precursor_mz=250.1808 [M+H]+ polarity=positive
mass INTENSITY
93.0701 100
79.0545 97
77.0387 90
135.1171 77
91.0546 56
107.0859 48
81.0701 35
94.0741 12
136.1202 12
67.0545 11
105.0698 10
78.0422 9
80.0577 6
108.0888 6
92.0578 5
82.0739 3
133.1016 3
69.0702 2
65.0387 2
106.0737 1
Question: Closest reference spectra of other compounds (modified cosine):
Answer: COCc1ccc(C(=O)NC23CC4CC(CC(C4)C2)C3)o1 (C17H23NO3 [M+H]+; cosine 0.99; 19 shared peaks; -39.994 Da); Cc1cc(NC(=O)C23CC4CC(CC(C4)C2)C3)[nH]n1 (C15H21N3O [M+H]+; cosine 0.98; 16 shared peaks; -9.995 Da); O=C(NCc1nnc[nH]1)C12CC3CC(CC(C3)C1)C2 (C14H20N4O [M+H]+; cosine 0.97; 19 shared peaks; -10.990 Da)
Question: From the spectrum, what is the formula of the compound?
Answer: C15H23NO2
Question: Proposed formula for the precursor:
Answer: C15H24NO2+
Question: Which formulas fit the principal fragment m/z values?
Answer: 135.1171 C10H15+, 107.0859 C8H11+, 93.0701 C7H9+, 81.0701 C6H9+, 79.0545 C6H7+, 67.0545 C5H7+
Question: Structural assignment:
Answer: O=C(NC12CC3CC(CC(C3)C1)C2)C1CCCO1
Question: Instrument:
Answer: Bruker timsTOF Pro 2
Question: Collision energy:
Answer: 60 eV
Question: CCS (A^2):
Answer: 160.0
